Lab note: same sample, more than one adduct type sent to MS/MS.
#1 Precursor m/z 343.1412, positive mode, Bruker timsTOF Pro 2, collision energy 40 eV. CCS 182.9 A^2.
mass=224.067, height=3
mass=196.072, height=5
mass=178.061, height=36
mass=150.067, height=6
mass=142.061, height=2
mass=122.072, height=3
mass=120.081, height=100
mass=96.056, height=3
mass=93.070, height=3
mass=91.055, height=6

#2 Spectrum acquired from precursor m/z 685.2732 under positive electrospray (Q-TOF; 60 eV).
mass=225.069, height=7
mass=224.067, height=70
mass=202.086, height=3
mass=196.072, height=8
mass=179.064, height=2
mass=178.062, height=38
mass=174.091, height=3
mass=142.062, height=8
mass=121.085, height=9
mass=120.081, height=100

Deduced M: 342.1339 from 343.1412 as [M+H]+; 342.1330 from 685.2732 as [2M+H]+.
Q: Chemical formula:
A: C17H18N4O4
Q: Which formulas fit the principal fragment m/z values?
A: from the [2M+H]+ precursor, 224.067 C9H10N3O4+; 196.072 C8H10N3O3+; 178.062 C8H8N3O2+; 142.062 C5H8N3O2+; 120.081 C8H10N+
Q: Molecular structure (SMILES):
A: N(C(=O)C1CC(=O)N(c2ccc(C)cc2)C1)c1ccn(CC(=O)O)n1
Q: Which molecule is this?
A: 2-{3-[1-(4-methylphenyl)-5-oxopyrrolidine-3-amido]-1H-pyrazol-1-yl}acetic acid
